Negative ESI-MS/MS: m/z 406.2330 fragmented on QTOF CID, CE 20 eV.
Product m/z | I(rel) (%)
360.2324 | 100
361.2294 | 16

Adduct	[M+HCOO]-
Candidate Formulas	C13H28FN9O2 (-0.6 ppm), C15H32ClN7O (-2.5 ppm), C20H31N3O3 (-4.8 ppm); 19 CHNOPSFCl formulas within 10 ppm
Formula	C20H31N3O3
Fragments	360.2324 C20H30N3O3-
Smiles	Cn1c(C(=O)NCC2(N3CCOC(C)(C)C3)CCCCC2)cccc1=O
